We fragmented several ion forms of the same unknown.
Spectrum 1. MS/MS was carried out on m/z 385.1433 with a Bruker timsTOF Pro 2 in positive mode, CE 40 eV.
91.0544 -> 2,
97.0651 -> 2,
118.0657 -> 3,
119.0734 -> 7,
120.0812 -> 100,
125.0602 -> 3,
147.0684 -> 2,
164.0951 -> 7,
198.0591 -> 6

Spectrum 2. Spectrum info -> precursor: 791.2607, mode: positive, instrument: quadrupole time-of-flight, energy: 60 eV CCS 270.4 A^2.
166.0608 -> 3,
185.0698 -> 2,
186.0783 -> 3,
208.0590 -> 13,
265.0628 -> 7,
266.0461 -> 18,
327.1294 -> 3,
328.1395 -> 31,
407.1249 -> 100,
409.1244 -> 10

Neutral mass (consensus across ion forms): 384.1360 from 385.1433 as [M+H]+, 384.1357 from 791.2607 as [2M+Na]+
{"formula": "C17H24N2O6S", "fragments": "from the [2M+Na]+ precursor, 407.1249 C17H24N2NaO6S+, 208.0590 C8H11NNaO4+", "smiles": "C1(CC(=O)O)(NC(=O)CN(c2ccccc2C)S(C)(=O)=O)CCOCC1"}
